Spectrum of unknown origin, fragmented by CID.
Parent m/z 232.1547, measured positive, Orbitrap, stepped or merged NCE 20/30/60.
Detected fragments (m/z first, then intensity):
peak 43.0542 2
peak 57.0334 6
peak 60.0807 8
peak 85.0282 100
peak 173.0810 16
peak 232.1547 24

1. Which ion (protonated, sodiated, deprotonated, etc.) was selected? [M]+
2. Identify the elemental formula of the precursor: C11H22NO4+
3. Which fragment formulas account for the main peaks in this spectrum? 173.0810 C8H13O4+; 85.0282 C4H5O2+; 60.0807 C3H10N+; 57.0334 C3H5O+
4. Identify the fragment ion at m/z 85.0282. C4H5O2+
5. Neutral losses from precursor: C3H9N (trimethylamine) to 173.0810
6. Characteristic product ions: 85.0282 = acylcarnitine marker, 60.0807 = protonated trimethylamine
7. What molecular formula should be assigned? C11H22NO4+
8. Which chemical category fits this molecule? Lipids and lipid-like molecules > Fatty Acyls > Fatty acid esters
9. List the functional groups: carboxylic acid, ester, quaternary ammonium
10. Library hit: Isobutyryl-L-carnitine
11. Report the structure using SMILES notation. CC(C)C(=O)OC(CC(=O)O)C[N+](C)(C)C
